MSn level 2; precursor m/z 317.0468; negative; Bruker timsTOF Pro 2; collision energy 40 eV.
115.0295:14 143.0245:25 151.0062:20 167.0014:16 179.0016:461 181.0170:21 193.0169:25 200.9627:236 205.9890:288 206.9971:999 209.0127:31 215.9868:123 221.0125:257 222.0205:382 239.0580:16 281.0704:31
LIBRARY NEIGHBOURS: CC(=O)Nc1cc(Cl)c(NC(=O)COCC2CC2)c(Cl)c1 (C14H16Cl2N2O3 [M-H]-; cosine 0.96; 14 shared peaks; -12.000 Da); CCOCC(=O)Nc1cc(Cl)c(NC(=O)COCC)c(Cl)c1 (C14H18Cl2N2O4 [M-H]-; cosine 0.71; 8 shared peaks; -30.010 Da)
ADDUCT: [M-H]-
CANDIDATE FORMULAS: C13H16Cl2N2O3 (+0.9 ppm), C18H11N2O2P (-5.5 ppm), C12H10F4N4S (-6.8 ppm); 87 CHNOPSFCl formulas within 10 ppm
FORMULA: C13H16Cl2N2O3
FRAGMENTS: 221.0125 C10H6ClN2O2-, 206.9971 C9H4ClN2O2-, 205.9890 C9H3ClN2O2-, 200.9627 C7H3Cl2N2O-, 179.0016 C8H4ClN2O-
SMILES: CC(=O)Nc1cc(Cl)c(NC(=O)COC(C)C)c(Cl)c1
